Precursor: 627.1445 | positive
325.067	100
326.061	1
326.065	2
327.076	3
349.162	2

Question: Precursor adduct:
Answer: [2M+Na]+
Question: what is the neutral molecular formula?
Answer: C14H13F3O4
Question: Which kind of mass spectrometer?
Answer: Bruker timsTOF Pro 2
Question: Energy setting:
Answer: stepped 20/40/60 eV
Question: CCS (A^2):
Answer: 241.4
